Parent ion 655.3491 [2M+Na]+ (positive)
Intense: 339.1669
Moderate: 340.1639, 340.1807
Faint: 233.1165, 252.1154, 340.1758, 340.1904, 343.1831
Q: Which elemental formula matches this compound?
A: C18H24N2O3
Q: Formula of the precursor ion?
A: C36H48N4NaO6+
Q: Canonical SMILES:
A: Cc1cccc(C(=O)N2CCCCC2C(=O)N2CCOCC2)c1
Q: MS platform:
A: Bruker timsTOF Pro 2
Q: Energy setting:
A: 60 eV
Q: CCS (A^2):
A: 254.2
